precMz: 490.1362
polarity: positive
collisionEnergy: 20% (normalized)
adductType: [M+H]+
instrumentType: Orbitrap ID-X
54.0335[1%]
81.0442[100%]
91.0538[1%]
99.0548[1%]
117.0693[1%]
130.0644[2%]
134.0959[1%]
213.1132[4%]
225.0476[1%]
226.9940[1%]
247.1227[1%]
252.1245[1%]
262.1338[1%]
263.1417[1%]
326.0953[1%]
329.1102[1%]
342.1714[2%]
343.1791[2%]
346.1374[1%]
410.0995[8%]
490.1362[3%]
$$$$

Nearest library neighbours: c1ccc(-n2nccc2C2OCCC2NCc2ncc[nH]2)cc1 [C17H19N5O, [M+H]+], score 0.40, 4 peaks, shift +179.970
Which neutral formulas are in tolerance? C25H23N5O2S2 (-0.8 ppm), C16H20F5N5O7 (+1.3 ppm), C22H24FN5O3S2 (-3.1 ppm), C16H32Cl2F3N3O2S2 (+4.9 ppm); 187 CHNOPSFCl formulas within 5 ppm
Which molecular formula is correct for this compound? C25H23N5O2S2
Class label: 1,4-benzodiazepines
Annotation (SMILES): N#Cc1ccc2c(c1)CN(S(=O)(=O)c1cccs1)C(Cc1ccccc1)CN2Cc1cnc[nH]1
